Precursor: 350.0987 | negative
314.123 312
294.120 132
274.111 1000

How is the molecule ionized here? [M+Cl]-. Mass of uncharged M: 315.1307. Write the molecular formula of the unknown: C13H16F3N5O. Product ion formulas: 314.123 C13H15F3N5O-; 294.120 C13H14F2N5O-; 274.111 C13H13FN5O-. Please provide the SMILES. Cc1cc(C(=O)NC(c2c(C)nn(C)c2C)C(F)(F)F)[nH]n1. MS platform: Bruker timsTOF Pro 2. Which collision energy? 20 eV. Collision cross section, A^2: 237.0.
